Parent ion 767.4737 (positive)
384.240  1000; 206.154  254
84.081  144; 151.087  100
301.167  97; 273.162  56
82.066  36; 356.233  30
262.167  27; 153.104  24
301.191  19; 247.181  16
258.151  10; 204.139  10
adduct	[2M+H]+
formula	C21H29N5O2
smiles	Cc1ccc(C)c(OC2CCN(C(=O)c3cn(C4CCNCC4)nn3)CC2)c1
instrument	Bruker timsTOF Pro 2
collision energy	40 eV
ccs	294.7
